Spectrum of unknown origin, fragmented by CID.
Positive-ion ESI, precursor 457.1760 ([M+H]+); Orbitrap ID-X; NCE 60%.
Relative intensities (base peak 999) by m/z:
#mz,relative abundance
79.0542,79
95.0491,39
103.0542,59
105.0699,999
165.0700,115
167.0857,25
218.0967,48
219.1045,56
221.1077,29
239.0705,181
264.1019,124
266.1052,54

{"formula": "C27H24N2O5", "smiles": "c1cc(-c2ccc(CC(=O)O)cc2)ccc1-c1onc(C)c1NC(=O)OC(C)c1ccccc1"}
